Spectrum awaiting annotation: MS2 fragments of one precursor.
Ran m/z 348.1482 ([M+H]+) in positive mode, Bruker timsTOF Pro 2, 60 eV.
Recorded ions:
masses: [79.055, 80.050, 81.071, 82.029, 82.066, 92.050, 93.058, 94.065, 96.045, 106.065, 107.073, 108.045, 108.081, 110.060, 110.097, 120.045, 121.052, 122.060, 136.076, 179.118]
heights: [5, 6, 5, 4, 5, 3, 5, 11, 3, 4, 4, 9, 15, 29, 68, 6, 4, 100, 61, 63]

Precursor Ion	C18H23ClN3O2+
Fragments	179.118 C10H15N2O+, 122.060 C7H8NO+, 110.097 C7H12N+
Formula	C18H22ClN3O2
Smiles	Cc1cc(Cl)ccc1NC(=O)C(C)N1CCC(c2ncco2)CC1
